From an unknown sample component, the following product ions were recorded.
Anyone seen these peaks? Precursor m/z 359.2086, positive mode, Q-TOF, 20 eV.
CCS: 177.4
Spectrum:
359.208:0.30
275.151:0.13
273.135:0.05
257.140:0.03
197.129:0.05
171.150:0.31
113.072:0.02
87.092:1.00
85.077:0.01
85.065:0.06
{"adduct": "[M+H]+", "formula": "C19H26N4O3", "smiles": "CC(C)(C)C(=O)N1CCN(C(=O)NCCOc2ccc(C#N)cc2)CC1"}
